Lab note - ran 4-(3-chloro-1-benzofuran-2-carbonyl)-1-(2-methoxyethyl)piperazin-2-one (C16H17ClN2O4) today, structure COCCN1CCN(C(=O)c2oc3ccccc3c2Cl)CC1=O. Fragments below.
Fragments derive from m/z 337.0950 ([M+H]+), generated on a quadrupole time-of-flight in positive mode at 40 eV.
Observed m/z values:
      No.        MZ Intensity       Ion
---------------------------------------
        1  123.0000      0.09   C7H4Cl+
        2  125.0713      0.65  C6H9N2O+
        3  165.0101      0.06
        4  178.9897      1.00 C9H4ClO2+
        5  222.0319      0.06 C11H9ClNO2+
        6  241.0973      0.07 C14H13N2O2+
        7  269.0919      0.05 C15H13N2O3+
        8  305.0686      0.06 C15H14ClN2O3+
